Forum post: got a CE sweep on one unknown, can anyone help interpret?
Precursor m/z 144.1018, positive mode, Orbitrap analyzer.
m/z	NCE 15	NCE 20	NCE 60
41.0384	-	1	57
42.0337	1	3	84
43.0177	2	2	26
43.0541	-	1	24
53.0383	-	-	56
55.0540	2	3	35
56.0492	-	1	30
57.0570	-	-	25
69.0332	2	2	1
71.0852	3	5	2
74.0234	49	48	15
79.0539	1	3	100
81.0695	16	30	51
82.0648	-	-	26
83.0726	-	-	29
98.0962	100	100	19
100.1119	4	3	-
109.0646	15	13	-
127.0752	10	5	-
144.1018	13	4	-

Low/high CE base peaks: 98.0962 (C6H12N+) / 79.0539 (C6H7+).
adduct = [M+H]+
fragments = 109.0646 C7H9O+; 98.0962 C6H12N+; 83.0726 C5H9N+; 82.0648 C5H8N+; 81.0695 C6H9+; 79.0539 C6H7+; 74.0234 C2H4NO2+; 57.0570 C3H7N+
formula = C7H13NO2
smiles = CC(C1CC1)C(N)C(=O)O
name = C7H13NO2
reported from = Amanita castanopsidis
